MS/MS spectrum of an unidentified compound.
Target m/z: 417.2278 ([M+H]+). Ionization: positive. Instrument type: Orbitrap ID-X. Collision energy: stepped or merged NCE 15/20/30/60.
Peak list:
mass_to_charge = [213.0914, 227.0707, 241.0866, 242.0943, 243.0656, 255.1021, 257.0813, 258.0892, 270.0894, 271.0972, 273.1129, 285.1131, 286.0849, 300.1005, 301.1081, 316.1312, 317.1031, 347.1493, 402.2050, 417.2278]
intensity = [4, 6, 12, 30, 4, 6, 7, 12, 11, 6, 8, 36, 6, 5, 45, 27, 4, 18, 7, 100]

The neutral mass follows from [M+H]+ as 417.2278 - 1.0073 = 416.2205 Da.
How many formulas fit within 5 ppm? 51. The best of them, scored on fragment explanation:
C24H32O6 +1.5 ppm, 100%
C12H33ClN10O2S +1.9 ppm, 57%
C22H34F2O3S +2.0 ppm, 79%
C14H30F2N6O6 +2.5 ppm, 64%
C19H33ClN4O4 +3.6 ppm, 63%
best_formula=C24H32O6 ppm_error=+1.5 rdbe=9
Fragment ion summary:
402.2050 C23H30O6+, loss of a methyl radical (CH3)
347.1493 C19H23O6+, loss of C5H10
316.1312 C18H20O5+, loss of C6H13O
301.1081 C17H17O5+, loss of C7H16O
286.0849 C16H14O5+, loss of C8H19O
285.1131 C17H17O4+, loss of C7H16O2
273.1129 C16H17O4+, loss of C8H16O2
271.0972 C16H15O4+, loss of C8H18O2
270.0894 C16H14O4+, loss of C8H19O2
Matched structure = schisandrin A, C24H32O6, COc1cc2c(c(OC)c1OC)-c1c(cc(OC)c(OC)c1OC)CC(C)C(C)C2
This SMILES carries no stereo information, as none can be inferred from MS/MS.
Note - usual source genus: Schisandra
